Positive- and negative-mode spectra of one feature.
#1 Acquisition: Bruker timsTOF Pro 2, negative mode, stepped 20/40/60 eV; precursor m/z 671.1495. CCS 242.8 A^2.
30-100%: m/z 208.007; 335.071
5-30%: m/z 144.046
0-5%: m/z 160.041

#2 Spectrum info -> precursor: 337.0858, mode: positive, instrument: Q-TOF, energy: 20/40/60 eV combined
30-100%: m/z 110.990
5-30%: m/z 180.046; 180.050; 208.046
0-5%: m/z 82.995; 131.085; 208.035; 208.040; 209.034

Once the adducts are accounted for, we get 336.0784 from 671.1495 as [2M-H]-; 336.0785 from 337.0858 as [M+H]+.
Formula	C15H16N2O5S
Fragments	from the [2M-H]- precursor, 335.071 C15H15N2O5S-, 208.007 C9H6NO3S-, 144.046 C9H6NO-
Name	1-[2-(1,2-oxazol-5-yl)benzenesulfonyl]piperidine-2-carboxylic acid
Smiles	O=C(O)C1CCCCN1S(=O)(=O)c1ccccc1-c1ccno1
